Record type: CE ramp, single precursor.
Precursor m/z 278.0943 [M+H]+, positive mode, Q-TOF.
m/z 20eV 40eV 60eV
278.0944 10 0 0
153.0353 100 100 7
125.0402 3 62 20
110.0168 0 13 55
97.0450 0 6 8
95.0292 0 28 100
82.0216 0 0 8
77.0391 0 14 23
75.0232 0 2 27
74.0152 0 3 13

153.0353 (C8H6FO2+) dominates at low energy and 95.0292 (C6H4F+) at high energy.
Candidate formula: C13H12FN3O3
Which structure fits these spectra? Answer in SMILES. O=C(Nc1cc(C)[nH]c(=O)n1)c1ccc(F)c(OC)c1
